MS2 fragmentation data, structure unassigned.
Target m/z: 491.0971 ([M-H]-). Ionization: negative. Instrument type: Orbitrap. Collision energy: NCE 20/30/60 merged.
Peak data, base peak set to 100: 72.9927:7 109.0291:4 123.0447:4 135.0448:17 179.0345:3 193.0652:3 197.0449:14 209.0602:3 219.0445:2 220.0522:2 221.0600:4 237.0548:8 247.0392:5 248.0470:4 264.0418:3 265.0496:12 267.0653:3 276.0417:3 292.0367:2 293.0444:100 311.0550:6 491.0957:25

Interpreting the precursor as [M-H]- gives M = 491.0971 + 1.0073, i.e. 492.1044 Da.
5 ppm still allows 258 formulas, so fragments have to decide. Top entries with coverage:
C27H21FO6S +0.2 ppm, 100%
C25H15F3N4O4 -0.3 ppm, 100%
C15H13F5N10O4 +0.5 ppm, 100%
C26H20O10 -2.6 ppm, 100%
Coverage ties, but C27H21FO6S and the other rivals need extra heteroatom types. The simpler C26H20O10 is right (-2.6 ppm; RDBE 17).
Fragment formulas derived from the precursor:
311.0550 C17H11O6-, loss of C9H8O4
293.0444 C17H9O5-, loss of C9H10O5
265.0496 C16H9O4-, loss of C10H10O6
237.0548 C15H9O3-, loss of C11H10O7
197.0449 C9H9O5-, loss of C17H10O5
135.0448 C8H7O2-, loss of C18H12O8
72.9927 C2HO3-, loss of C24H18O7
The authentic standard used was Salvianolic acid C, C26H20O10, SMILES O=C(C=Cc1ccc(O)c2oc(-c3ccc(O)c(O)c3)cc12)OC(Cc1ccc(O)c(O)c1)C(=O)O.
Class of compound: 2-arylbenzofuran flavonoids
